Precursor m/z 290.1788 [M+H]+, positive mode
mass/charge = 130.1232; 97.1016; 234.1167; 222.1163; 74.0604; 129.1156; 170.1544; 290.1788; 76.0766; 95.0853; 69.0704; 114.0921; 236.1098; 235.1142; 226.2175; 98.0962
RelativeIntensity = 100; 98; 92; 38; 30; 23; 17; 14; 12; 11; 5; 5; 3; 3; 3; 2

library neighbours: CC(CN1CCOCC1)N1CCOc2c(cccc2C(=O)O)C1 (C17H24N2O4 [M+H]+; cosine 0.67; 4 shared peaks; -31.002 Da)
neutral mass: 289.1712
formula: C14H27NO3S
rdbe: 2
groups: sulfonamide; morpholine
smiles: CC(C)C1CN(S(=O)(=O)CC2CCCCC2)CCO1
instrument: Bruker timsTOF Pro 2
collision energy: 20 eV
ccs: 170.2
